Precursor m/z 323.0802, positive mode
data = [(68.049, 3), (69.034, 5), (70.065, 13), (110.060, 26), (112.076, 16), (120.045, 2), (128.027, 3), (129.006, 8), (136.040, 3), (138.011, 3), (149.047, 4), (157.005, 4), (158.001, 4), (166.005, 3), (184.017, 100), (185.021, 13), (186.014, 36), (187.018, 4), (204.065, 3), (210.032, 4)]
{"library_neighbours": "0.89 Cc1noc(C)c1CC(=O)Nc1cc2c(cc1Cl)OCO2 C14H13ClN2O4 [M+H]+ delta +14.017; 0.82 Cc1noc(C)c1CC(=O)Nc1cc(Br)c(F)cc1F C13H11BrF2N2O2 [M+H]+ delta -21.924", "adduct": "[M+H]+", "candidate_formulas": "C10H18ClF3N2O2S (-0.1 ppm), C15H15ClN2O4 (+2.8 ppm), C9H21F2N2O2PS2 (-6.5 ppm), C12H15FO9 (+9.0 ppm), C19H15O3P (-9.2 ppm); 87 CHNOPSFCl formulas within 10 ppm", "formula": "C15H15ClN2O4", "smiles": "Cc1noc(C)c1CC(=O)Nc1cc2c(cc1Cl)OCCO2", "name": "N-(7-chloro-2,3-dihydro-1,4-benzodioxin-6-yl)-2-(3,5-dimethyl-1,2-oxazol-4-yl)acetamide", "instrument": "Bruker timsTOF Pro 2", "collision_energy": "40 eV", "ccs": "176.2"}
